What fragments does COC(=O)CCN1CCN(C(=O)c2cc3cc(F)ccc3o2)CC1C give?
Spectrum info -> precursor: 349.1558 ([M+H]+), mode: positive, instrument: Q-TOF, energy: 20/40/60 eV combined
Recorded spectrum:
strong (>30%): 163.020 [C9H4FO2+] 349.156 [C18H22FN2O4+] 275.120 [C15H16FN2O2+] 246.093 [C14H13FNO2+]
medium (5-30%): 206.062 [C11H9FNO2+] 107.029 [C7H4F+] 292.098 [C15H15FNO4+]
weak (<5%): 220.078 [C12H11FNO2+] 306.113 [C16H17FNO4+] 112.100 [C6H12N2+] 149.040
CCS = 185.7
